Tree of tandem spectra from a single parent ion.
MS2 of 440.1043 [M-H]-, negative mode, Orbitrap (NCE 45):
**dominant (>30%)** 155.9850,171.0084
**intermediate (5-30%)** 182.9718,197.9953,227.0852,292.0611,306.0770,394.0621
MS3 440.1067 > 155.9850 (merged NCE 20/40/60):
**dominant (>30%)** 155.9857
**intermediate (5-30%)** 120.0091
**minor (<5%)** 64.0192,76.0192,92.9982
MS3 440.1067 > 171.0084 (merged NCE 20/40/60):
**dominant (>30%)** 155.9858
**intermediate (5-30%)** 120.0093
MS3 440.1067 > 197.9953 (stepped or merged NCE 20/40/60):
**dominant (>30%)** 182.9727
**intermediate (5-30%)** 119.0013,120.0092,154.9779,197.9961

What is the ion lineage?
C19H23ClN3O5S- -(C11H18N2O2S)-> C8H5ClNO3-
Question: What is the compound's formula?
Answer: C19H24ClN3O5S
Question: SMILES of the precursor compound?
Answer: COc1cc(OC)c(NC(=O)c2[nH]c(C)c(S(=O)(=O)N3CCCC3)c2C)cc1Cl
Question: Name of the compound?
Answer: N-(5-CHLORO-2,4-DIMETHOXYPHENYL)-3,5-DIMETHYL-4-(PYRROLIDINE-1-SULFONYL)-1H-PYRROLE-2-CARBOXAMIDE
